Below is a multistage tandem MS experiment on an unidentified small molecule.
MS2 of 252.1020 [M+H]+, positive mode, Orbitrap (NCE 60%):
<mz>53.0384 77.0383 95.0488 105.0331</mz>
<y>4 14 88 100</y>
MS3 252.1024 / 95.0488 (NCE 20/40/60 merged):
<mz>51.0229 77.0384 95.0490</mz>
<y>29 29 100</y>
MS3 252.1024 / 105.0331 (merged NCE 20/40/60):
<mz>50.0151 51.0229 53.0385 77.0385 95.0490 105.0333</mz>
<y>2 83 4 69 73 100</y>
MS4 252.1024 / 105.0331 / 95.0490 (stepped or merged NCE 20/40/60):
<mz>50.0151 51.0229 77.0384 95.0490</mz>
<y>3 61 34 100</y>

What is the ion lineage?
C16H14NO2+, minus C9H9NO gives C7H5O+
1. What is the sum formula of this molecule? C16H13NO2
2. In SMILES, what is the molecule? c1(OC)ccc2[nH]c(C(=O)c3ccccc3)cc2c1
